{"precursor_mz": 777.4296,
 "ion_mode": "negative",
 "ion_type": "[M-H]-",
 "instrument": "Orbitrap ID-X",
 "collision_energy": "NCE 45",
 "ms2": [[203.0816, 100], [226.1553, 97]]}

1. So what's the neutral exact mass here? 778.4378
2. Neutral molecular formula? C40H58N8O8
3. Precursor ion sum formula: C40H57N8O8-
4. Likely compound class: Organic acids and derivatives > Carboxylic acids and derivatives > Amino acids, peptides, and analogues
5. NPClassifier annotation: Amino acids and Peptides > Oligopeptides
6. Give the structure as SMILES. C1(=O)CNC(=O)CNC(=O)C(Cc2ccccc2)NC(=O)C(C(C)CC)NC(=O)C2CCCN2C(=O)C2CCCN2C(=O)C2CCCN2C(=O)C(CC(C)C)N1
7. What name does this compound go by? Heterophyllin B
